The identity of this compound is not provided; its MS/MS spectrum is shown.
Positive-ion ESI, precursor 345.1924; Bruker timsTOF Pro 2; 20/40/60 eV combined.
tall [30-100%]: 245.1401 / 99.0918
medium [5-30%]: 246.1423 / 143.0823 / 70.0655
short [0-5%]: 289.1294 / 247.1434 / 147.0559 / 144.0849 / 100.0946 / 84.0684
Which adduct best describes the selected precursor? [M+H]+
If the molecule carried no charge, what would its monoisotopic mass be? 344.1848
State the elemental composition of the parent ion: C18H25N4O3+
Identify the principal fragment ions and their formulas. 289.1294 C14H17N4O3+, 245.1401 C13H17N4O+, 143.0823 C6H11N2O2+, 99.0918 C5H11N2+, 70.0655 C4H8N+
State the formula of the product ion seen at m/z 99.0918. C5H11N2+
Which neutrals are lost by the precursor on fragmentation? C4H8 (butene) to 289.1294; C5H8O2 (C5H8O2 (Boc group as isobutene + CO2)) to 245.1401
Write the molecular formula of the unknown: C18H24N4O3
What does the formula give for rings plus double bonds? 9
Functional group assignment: tertiary amine, carbamate, benzene ring, piperazine, pyrimidine
2D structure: N1(Cc2nc3ccccc3c(=O)[nH]2)CCN(C(=O)OC(C)(C)C)CC1
